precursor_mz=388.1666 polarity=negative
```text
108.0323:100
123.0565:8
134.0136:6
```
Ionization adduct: [M-H]-. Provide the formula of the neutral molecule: C23H23N3O3. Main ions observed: 134.0136 C6H2N2O2-, 123.0565 C6H7N2O-, 108.0323 C5H4N2O-. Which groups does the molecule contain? amide; benzene ring; pyridine. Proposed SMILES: Cn1cc(NC(=O)C(=O)NC(CCc2ccccc2)c2ccccc2)ccc1=O. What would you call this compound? N'-(1,3-diphenylpropyl)-N-(1-methyl-6-oxo-1,6-dihydropyridin-3-yl)ethanediamide. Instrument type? Bruker timsTOF Pro 2. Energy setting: 60 eV. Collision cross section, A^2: 226.4.
